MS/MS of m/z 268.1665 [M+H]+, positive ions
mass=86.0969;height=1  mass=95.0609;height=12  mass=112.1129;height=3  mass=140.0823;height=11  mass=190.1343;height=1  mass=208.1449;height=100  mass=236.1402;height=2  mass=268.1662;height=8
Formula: C13H21N3O3
Fragments: 208.1449 C11H18N3O+; 140.0823 C6H10N3O+; 95.0609 C5H7N2+
Groups: ester; amide; methoxy; pyrazole
Name: methyl 3,3-dimethyl-2-[2-(1H-pyrazol-1-yl)propanamido]butanoate
Smiles: C(C)(C(=O)NC(C(=O)OC)C(C)(C)C)n1cccn1
Instrument: Bruker timsTOF Pro 2
Collision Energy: 20 eV
